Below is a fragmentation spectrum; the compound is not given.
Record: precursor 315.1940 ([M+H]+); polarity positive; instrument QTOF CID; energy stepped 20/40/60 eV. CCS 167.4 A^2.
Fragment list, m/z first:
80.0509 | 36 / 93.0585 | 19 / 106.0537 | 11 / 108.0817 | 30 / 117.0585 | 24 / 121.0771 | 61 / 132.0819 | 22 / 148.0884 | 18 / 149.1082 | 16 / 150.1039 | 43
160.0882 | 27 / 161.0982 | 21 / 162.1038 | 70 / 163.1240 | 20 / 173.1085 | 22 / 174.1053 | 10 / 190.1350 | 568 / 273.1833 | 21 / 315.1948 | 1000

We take [M+H]+, so the intact neutral weighs 315.1940 - 1.0073 = 314.1867 Da.
Exam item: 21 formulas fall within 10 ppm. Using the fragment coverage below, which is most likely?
C13H23FN6O2 +0.2 ppm, 93%
C14H27N4O2P -1.4 ppm, 93%
C16H22N6O +3.9 ppm, 100%
Of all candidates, C16H22N6O explains the product ions best (+3.9 ppm, RDBE 9).
Main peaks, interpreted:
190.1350 C11H16N3+, loss of C5H7N3O
162.1038 C9H12N3+, loss of C7H11N3O
150.1039 C8H12N3+, loss of C8H11N3O
121.0771 C7H9N2+, loss of C9H14N4O
Formula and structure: C16H22N6O; CC(=O)Nc1ccn(C2CCN(c3nc(C)nc(C)c3C)C2)n1
